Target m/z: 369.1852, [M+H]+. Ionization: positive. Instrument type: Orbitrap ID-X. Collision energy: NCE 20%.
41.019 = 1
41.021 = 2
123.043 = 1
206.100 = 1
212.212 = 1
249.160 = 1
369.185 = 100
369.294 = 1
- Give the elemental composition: C19H24N6S
